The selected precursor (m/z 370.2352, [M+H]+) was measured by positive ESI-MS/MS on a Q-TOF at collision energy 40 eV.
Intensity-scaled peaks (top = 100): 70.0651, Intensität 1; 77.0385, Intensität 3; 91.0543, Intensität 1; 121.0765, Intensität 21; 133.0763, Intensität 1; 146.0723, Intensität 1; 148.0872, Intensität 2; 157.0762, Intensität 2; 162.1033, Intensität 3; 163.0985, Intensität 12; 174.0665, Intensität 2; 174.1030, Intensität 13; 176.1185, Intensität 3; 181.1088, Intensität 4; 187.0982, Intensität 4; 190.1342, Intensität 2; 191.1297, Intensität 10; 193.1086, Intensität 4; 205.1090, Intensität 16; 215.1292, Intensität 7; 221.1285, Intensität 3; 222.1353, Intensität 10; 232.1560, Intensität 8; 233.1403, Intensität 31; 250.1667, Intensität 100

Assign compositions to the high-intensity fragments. 250.1667 C12H20N5O+, 233.1403 C12H17N4O+, 121.0765 C7H9N2+. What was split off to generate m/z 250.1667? C7H8N2. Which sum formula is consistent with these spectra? C19H27N7O. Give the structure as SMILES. CNC(=O)c1nc(C)c(C)c(N2CCC(NCc3cc(C4CC4)[nH]n3)C2)n1.
